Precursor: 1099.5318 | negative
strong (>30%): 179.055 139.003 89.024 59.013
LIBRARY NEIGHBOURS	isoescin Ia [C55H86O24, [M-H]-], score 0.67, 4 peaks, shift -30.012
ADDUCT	[M-H]-
NEUTRAL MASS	1100.5403
FORMULA	C54H84O23
DIAGNOSTIC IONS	59.013 = acetate or sugar cross-ring ion
CLASS	Organic oxygen compounds / Organooxygen compounds
SMILES	CC(=O)OC(C)C(C)C(=O)OCC12C3CC4(C)C(=CCC5C6(C)CCC(OC7OC(C(=O)O)C(OC8OC(CO)C(O)C(O)C8O)C(O)C7OC7OCC(O)C(O)C7O)C(C)(CO)C6CCC54C)C1CC(C)(C)C(O3)C2O
NAME	Sodium aescinate
INSTRUMENT	Orbitrap ID-X
COLLISION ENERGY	NCE 20%
